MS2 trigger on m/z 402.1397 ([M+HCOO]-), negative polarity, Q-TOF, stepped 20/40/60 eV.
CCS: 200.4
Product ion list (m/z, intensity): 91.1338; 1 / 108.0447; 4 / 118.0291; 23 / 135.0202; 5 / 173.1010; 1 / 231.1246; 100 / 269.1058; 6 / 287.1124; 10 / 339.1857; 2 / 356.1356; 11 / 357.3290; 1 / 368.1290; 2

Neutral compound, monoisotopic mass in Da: 357.1413
Formula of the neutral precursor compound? C15H18F3N5O2
Neutral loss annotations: CH2O2 (formic acid from the adduct) to 356.1356
Predicted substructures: amide, lactam, piperidine, trifluoromethyl
Q: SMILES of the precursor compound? O=C1CN(C(=O)C2CCN(c3cnccn3)CC2)CN1CC(F)(F)F
